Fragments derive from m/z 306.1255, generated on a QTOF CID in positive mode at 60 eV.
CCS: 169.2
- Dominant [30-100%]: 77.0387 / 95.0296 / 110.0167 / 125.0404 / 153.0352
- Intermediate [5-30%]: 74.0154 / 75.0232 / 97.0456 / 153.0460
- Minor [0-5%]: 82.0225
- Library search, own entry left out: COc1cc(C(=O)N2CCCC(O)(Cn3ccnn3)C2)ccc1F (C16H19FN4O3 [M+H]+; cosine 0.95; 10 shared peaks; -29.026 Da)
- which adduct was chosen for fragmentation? [M+H]+
- Formula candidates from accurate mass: C15H16FN3O3 (+2.1 ppm), C15H16F5N (-6.8 ppm), C10H22F2NO5P (-7.0 ppm), C23H15N (-7.3 ppm), C15H19ClF3N (+7.9 ppm); 41 CHNOPSFCl formulas within 10 ppm
- Formula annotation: C15H16FN3O3
- Which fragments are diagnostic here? 77.0387 = phenyl
- Compound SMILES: C1(c2nc(C)no2)CCN(C(=O)c2ccc(F)c(OC)c2)C1
